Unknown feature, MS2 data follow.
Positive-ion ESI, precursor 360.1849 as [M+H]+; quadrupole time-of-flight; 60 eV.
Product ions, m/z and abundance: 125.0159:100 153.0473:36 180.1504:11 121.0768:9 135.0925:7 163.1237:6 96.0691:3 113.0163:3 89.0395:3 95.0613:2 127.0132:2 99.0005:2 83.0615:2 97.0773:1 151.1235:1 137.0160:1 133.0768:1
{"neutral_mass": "359.1764", "precursor_ion": "C20H27ClN3O+", "diagnostic_ions": "125.0159 = chlorobenzyl", "formula": "C20H26ClN3O", "smiles": "Cn1ccnc1CC1CCCN(C(=O)C(C)(C)c2ccc(Cl)cc2)C1", "name": "2-(4-chlorophenyl)-2-methyl-1-{3-[(1-methyl-1H-imidazol-2-yl)methyl]piperidin-1-yl}propan-1-one"}
